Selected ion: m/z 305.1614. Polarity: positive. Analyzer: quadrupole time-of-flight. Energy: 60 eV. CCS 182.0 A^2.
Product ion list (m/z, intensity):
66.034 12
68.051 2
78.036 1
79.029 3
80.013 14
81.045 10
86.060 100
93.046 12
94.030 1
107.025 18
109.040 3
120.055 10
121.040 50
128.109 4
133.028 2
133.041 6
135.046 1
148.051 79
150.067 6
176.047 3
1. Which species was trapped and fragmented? [M+H]+
2. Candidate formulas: C15H20N4O3 (+1.9 ppm), C13H22F2N4S (+2.6 ppm), C13H17FN8 (-6.2 ppm); 21 CHNOPSFCl formulas within 10 ppm
3. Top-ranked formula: C15H20N4O3
4. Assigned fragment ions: 148.051 C7H6N3O+, 121.040 C6H5N2O+, 86.060 C4H8NO+
5. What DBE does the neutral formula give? 8
6. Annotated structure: Cc1noc2ncc(NC(=O)CCCC(=O)NC(C)C)cc12
